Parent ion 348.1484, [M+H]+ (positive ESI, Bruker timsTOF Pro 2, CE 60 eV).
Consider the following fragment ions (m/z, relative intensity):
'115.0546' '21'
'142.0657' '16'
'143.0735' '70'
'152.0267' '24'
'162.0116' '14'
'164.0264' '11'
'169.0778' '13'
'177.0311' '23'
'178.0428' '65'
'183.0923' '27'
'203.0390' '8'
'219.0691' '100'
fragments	219.0691 C12H12ClN2+, 203.0390 C11H8ClN2+, 183.0923 C12H11N2+
formula	C18H22ClN3O2
groups	amide, alcohol, benzene ring, pyrrolidine, pyrazole, aryl chloride
smiles	C1(CO)CCN(C(=O)Cc2c(C)nn(-c3ccc(Cl)cc3)c2C)C1
